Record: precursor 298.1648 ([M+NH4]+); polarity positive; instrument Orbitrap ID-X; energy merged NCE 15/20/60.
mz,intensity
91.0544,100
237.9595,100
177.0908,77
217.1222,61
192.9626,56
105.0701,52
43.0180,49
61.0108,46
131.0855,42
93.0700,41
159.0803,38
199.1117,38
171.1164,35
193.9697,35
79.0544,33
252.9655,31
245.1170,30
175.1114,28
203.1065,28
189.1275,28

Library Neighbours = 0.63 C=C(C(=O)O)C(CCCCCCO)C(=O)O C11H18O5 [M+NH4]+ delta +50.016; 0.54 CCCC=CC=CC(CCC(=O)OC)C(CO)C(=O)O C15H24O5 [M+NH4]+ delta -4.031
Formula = C15H20O5
Fragments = 217.1222 C14H17O2+; 177.0908 C11H13O2+; 131.0855 C10H11+; 105.0701 C8H9+; 43.0180 C2H3O+
Class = Prenol lipids
Np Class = Terpenoids / Sesquiterpenoids
Name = Artemisitene
Smiles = C=C1C(=O)OC2OC3(C)CCC4C(C)CCC1C24OO3
Reported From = Artemisia carvifolia, Artemisia apiacea and others
